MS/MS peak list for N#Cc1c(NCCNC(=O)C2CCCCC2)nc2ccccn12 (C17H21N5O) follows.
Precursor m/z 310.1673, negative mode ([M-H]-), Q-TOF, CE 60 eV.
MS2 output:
mz,intensity,formula
90.009,79,
105.035,150,
142.044,112,
143.038,92,
157.052,999,C8H5N4-
